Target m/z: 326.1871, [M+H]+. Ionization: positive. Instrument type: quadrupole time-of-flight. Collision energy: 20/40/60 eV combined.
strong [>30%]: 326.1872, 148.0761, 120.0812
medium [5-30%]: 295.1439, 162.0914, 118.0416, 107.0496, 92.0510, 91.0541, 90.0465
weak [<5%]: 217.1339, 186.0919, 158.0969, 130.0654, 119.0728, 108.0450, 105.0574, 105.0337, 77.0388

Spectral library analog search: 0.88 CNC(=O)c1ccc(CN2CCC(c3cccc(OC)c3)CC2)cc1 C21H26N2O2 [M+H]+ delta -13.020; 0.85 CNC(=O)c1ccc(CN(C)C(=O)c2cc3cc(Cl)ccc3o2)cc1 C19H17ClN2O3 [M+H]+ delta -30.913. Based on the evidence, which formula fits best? C19H23N3O2. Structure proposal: CNC(=O)c1ccc(CNC2CCCOC2c2ccncc2)cc1.
